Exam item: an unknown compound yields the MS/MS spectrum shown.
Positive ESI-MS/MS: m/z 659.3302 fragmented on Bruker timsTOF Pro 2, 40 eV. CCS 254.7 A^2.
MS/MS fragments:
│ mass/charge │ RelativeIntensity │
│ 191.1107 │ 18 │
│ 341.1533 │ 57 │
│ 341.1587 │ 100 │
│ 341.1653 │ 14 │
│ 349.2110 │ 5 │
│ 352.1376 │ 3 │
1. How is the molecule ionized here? [2M+Na]+
2. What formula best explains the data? C16H22N4O3
3. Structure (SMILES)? CCOc1ccc(C(=O)N2CCC(N3CCNC3=O)CC2)cn1
4. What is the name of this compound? 1-[1-(6-ethoxypyridine-3-carbonyl)piperidin-4-yl]imidazolidin-2-one
